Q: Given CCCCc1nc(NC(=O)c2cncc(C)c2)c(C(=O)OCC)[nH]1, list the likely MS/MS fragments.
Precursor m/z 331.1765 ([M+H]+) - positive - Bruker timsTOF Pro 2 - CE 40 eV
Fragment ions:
>30%	92.050 [C6H6N+], 120.045 [C7H6NO+]
5-30%	131.061 [C8H7N2+], 158.073, 285.136 [C15H17N4O2+]
<5%	192.078 [C9H10N3O2+], 241.146 [C14H17N4+], 258.126
